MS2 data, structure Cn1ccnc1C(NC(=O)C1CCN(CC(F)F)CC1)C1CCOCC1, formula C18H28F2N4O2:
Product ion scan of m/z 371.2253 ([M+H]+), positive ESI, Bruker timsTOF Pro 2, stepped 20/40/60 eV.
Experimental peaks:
# intense (over 30%)
149.108,176.089,179.118,371.226
# moderate (5 to 30%)
95.061,96.069,147.092,148.094,161.108
# faint (up to 5%)
120.065,133.076,134.084,146.083,151.124,158.078,159.091
Collision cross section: 182.5
